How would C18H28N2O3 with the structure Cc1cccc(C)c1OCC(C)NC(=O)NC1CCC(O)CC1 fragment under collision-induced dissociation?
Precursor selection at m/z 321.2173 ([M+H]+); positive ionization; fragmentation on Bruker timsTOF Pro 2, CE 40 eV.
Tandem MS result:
mz	Relative intensity	annotation
77.0386	0.108	C6H5+
79.0544	0.179	C6H7+
81.0698	0.415	C6H9+
101.0717	0.673	C4H9N2O+
105.0705	1.000	C8H9+
107.0860	0.117	C8H11+
121.0652	0.738	C8H9O+
135.0816	0.216	C9H11O+
163.1123	0.258	C11H15O+
180.1380	0.118	C11H18NO+
199.1454	0.136	C10H19N2O2+
214.1084	0.085
Ion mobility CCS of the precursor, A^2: 185.7
